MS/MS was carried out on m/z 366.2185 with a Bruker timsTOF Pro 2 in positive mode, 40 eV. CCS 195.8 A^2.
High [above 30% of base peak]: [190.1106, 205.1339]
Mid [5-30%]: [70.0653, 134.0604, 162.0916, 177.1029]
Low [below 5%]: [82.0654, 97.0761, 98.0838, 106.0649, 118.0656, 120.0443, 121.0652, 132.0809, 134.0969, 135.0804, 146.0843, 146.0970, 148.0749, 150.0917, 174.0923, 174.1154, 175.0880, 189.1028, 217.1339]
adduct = [M+H]+
formula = C22H27N3O2
smiles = COc1ccccc1N1CCN(CC(=O)N2CCc3ccccc3C2)CC1
